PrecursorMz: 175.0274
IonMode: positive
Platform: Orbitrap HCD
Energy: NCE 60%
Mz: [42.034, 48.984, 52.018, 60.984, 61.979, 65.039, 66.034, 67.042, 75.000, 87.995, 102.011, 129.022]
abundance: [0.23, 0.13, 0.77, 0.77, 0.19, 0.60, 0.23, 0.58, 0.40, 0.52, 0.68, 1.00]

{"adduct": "[M+H]+", "neutral_mass": "174.0196", "precursor_ion": "C6H8ClN2O2+", "fragments": "129.022 C5H6ClN2+; 66.034 C4H4N+", "neutral_losses": "CH2O2 (formic acid (or H2O + CO)) to 129.022", "formula": "C6H7ClN2O2", "rdbe": "4", "groups": "carboxylic acid; pyrazole; aryl chloride", "smiles": "Cc1c(Cl)cnn1CC(=O)O"}
